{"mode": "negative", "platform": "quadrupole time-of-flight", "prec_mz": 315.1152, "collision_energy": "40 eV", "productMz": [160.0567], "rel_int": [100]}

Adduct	[M-H]-
Formula	C17H17FN2O3
Smiles	C1CCN(C(=O)c2cc3ccc(F)cc3nc2C)CC1C(=O)O
